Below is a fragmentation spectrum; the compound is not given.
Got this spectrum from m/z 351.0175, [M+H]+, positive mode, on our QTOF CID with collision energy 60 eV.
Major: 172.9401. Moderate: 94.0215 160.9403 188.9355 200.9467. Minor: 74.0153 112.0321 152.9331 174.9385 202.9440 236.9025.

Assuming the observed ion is [M+H]+, M is 351.0175 - 1.0073 = 350.0102 Da.
Elemental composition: C12H16BrFN2O2S, +0.7 ppm, RDBE 5.
How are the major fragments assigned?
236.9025 C6H3BrFO2S+, loss of C6H14N2
172.9401 C6H3BrF+, loss of C6H14N2O2S
94.0215 C6H3F+, loss of C6H14BrN2O2S
Fragment-to-structure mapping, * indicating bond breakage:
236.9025 *S(=O)(=O)c1ccc(F)cc1Br
172.9401 *c1ccc(F)cc1Br
94.0215 *c1ccc(F)cc1*
Identified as CNC1CCCN(S(=O)(=O)c2ccc(F)cc2Br)C1 (molecular formula C12H16BrFN2O2S).
